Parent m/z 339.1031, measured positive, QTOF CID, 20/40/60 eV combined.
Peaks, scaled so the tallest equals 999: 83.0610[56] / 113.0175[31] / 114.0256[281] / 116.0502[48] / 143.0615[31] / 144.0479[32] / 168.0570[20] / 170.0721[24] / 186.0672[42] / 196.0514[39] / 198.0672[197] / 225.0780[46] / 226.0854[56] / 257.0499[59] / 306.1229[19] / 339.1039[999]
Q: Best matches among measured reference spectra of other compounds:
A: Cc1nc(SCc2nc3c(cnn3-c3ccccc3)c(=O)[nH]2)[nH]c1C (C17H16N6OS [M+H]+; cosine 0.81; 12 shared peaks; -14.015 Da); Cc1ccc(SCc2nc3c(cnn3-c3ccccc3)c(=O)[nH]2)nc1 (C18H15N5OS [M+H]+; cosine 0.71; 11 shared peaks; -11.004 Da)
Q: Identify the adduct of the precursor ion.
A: [M+H]+
Q: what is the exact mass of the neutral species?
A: 338.0950
Q: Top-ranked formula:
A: C16H14N6OS
Q: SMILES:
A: c1cccc(-n2ncc3c(=O)[nH]c(CSc4nccn4C)nc32)c1
